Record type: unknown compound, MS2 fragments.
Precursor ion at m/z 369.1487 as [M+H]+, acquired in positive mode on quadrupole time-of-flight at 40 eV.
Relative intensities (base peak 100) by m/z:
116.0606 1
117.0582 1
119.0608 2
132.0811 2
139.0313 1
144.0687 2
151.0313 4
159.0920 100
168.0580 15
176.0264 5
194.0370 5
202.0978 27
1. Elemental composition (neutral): C20H21ClN4O
2. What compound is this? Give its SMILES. Cn1nc(CCNC(=O)N2CCc3cc(Cl)ccc3C2)c2ccccc21
